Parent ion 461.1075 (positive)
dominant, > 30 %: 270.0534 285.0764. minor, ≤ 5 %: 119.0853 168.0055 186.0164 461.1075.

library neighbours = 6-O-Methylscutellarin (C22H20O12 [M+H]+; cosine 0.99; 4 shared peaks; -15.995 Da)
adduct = [M+H]+
formula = C22H20O11
fragments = 285.0764 C16H13O5+, 270.0534 C15H10O5+
np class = Shikimates and Phenylpropanoids / Flavonoids / Flavones
smiles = COc1c(OC2OC(C(=O)O)C(O)C(O)C2O)cc2oc(-c3ccccc3)cc(=O)c2c1O
name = oroxylin A glucuronide
main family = Lamiaceae
instrument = Orbitrap ID-X
collision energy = stepped or merged NCE 15/20/60
